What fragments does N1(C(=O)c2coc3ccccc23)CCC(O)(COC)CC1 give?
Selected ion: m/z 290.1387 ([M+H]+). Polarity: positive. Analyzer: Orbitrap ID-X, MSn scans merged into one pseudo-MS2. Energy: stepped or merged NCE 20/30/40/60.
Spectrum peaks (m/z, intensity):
strong (>30%): 145.028 [C9H5O2+] 89.038 [C7H5+]
medium (5-30%): 290.139 [C16H20NO4+] 272.128 [C16H18NO3+] 240.102 [C15H14NO2+] 117.033 [C8H5O+] 63.023
weak (<5%): 96.081 [C6H10N+]
